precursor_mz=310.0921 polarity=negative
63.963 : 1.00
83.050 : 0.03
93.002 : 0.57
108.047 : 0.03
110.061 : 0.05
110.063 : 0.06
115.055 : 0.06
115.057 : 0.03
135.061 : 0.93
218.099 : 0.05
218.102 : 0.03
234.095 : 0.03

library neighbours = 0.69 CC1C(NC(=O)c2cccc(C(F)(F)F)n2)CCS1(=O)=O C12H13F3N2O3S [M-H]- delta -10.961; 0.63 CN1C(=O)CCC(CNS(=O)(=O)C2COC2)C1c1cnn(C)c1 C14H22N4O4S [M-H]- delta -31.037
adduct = [M-H]-
neutral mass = 311.0991
candidate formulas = C13H12F3N5O (-0.1 ppm), C15H18FNO3S (+0.8 ppm), C18H17NO2S (+4.4 ppm), C11H17F3N3O2P (-5.4 ppm), C13H17F4NOS (+8.6 ppm); 42 CHNOPSFCl formulas within 10 ppm
formula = C15H18FNO3S
precursor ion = C15H17FNO3S-
fragments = 218.099 C13H13FNO-; 135.061 C9H8F-; 115.055 C9H7-; 110.061 C6H8NO-; 93.002 C2H5O2S-; 63.963 O2S-
smiles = CC1C(NC(=O)C2(c3cccc(F)c3)CC2)CCS1(=O)=O
instrument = Bruker timsTOF Pro 2
collision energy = 40 eV
ccs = 169.8
